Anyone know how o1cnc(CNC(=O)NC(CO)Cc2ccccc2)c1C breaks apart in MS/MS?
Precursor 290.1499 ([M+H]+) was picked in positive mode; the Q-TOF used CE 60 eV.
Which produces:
# mz  Relative
117.070  11
115.054  11
105.071  3
103.055  3
96.045  100
91.055  73
69.035  12
